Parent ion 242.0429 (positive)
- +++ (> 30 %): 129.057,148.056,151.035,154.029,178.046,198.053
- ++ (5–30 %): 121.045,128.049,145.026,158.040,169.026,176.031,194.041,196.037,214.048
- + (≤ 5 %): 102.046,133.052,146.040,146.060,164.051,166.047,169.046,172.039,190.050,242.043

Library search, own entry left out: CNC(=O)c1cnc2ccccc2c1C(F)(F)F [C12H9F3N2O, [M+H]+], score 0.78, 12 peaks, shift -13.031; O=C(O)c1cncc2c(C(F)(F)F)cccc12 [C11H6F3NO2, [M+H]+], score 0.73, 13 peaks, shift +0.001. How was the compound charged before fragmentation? [M+H]+. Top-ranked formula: C11H6F3NO2. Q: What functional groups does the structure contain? carboxylic acid, benzene ring, pyridine, trifluoromethyl. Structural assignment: O=C(O)c1cnc2ccccc2c1C(F)(F)F. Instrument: Orbitrap ID-X. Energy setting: 60% (normalized).
